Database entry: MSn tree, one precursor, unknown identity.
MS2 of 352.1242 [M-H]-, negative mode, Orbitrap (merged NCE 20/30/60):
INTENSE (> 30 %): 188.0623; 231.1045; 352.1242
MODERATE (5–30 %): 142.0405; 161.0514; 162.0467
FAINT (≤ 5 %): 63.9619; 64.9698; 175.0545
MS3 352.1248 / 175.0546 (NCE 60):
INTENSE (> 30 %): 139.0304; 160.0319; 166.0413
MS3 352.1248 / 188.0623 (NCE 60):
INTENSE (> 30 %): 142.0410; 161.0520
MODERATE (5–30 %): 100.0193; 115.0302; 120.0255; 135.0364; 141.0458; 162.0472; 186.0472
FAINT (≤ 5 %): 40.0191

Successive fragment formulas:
C15H19FN5O2S-, minus C9H8FN3 gives C6H11N2O2S-
Question: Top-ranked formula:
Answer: C15H20FN5O2S
Question: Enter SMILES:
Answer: CC(C)NS(=O)(=O)N1CCN(c2ncnc3c(F)cccc23)CC1
